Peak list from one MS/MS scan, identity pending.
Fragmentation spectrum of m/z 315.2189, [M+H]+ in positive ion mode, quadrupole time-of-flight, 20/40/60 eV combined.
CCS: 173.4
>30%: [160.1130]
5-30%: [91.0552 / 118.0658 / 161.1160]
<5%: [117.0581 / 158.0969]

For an [M+H]+ ion, the uncharged species has mass 315.2189 - 1.0073 = 314.2116 Da.
Taking C18H26N4O from the 13 candidates at 10 ppm (+3.1 ppm error, RDBE 8).
Can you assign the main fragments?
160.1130 C11H14N+, loss of C7H13N3O
158.0969 C11H12N+, loss of C7H15N3O
118.0658 C8H8N+, loss of C10H19N3O
91.0552 C7H7+, loss of C11H20N4O; benzyl/tropylium
Substructures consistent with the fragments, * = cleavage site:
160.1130 *Cc1ccccc1N1CCCC1
158.0969 *Cc1ccccc1N1CCCC1
118.0658 *c1ccccc1CN(*)C
91.0552 *Cc1ccccc1*
The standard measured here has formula C18H26N4O and structure CCc1nnc(C(C)N(C)Cc2ccccc2N2CCCC2)o1.
